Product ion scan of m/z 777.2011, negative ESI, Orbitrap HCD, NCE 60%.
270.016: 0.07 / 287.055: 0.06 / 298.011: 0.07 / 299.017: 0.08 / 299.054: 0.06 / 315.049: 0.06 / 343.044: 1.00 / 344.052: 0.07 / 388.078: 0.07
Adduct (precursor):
[M+Cl]-
What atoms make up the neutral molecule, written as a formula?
C33H42O19
Name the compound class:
Phenylpropanoids and polyketides > Flavonoids > Flavonoid glycosides
Propose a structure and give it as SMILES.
CC1OC(OCC2OC(Oc3c(-c4ccc(OCCO)c(OCCO)c4)oc4cc(OCCO)cc(O)c4c3=O)C(O)C(O)C2O)C(O)C(O)C1O
Can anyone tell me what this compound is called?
Troxerutin
